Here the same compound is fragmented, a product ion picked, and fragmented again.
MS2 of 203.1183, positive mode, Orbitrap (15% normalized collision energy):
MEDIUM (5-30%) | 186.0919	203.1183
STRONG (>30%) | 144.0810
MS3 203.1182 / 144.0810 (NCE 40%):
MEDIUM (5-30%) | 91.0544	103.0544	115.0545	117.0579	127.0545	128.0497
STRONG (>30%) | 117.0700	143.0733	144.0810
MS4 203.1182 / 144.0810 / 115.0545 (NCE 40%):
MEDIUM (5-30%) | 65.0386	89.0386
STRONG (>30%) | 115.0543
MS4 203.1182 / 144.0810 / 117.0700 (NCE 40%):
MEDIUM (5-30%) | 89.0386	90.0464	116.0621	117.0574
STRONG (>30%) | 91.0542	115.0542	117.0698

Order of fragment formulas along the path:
C12H15N2O+, minus C2H5NO gives C10H10N+, minus CH3N gives C9H7+
C12H15N2O+, minus C2H5NO gives C10H10N+, minus CHN gives C9H9+
Adduct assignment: [M+H]+
Anyone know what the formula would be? C12H14N2O
Compound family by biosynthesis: Alkaloids > Tryptophan alkaloids > Simple indole alkaloids
Give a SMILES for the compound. CC(=O)NCCc1c[nH]c2ccccc12
Give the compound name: N-Acetyltryptamine
Where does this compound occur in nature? Streptomyces xanthophaeus, Streptomyces djakartensis
